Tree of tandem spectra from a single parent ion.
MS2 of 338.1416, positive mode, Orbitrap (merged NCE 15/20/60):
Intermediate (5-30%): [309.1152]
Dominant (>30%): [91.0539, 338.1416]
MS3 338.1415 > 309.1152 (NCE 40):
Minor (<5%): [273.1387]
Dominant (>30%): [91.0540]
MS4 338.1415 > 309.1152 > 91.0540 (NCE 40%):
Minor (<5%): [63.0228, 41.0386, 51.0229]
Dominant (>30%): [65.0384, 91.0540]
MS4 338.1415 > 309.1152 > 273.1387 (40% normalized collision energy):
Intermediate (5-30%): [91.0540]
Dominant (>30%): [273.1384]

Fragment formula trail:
C20H21ClN3+ -(CH3N)-> C19H18ClN2+ -(C12H11ClN2)-> C7H7+
C20H21ClN3+ -(CH3N)-> C19H18ClN2+ -(ClH)-> C19H17N2+
PRECURSOR_TYPE:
[M+H]+
Elemental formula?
C20H20ClN3
Structure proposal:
Clc1ccc(-c2nn(Cc3ccccc3)c3c2CCNCC3)cc1
